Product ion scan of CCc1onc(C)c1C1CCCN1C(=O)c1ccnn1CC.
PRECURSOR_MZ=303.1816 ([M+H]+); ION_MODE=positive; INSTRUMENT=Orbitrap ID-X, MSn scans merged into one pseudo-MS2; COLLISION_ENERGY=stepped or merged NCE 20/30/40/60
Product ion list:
70.065; 199 "C4H8N+"
94.065; 125 "C6H8N+"
95.024; 874 "C4H3N2O+"
113.034; 149
123.055; 798 "C6H7N2O+"
164.082; 158 "C8H10N3O+"
192.113; 236 "C10H14N3O+"
303.182; 999 "C16H23N4O2+"
